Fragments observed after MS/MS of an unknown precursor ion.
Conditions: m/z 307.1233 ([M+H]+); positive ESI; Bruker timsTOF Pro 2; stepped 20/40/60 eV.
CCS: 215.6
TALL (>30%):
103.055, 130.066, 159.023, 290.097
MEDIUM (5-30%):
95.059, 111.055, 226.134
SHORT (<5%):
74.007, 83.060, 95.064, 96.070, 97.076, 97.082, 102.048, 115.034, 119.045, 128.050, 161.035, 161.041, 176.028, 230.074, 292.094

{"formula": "C14H18N4O2S", "smiles": "Cc1cnn(C)c1S(=O)(=O)NC1Cc2ccccc2C1N"}
